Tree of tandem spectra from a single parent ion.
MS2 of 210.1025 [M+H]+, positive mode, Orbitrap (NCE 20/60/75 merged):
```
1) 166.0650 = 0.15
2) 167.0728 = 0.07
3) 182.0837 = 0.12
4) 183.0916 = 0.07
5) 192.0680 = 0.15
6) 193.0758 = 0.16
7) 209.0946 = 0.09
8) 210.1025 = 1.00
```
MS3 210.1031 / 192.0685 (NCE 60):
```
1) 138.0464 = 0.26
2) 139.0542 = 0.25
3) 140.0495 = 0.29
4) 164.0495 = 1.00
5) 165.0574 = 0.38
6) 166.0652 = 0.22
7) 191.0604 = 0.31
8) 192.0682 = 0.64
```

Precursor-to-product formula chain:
C13H12N3+, minus H4N gives C13H8N2+
formula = C13H11N3
name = Proflavine
smiles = Nc1ccc2cc3ccc(N)cc3nc2c1
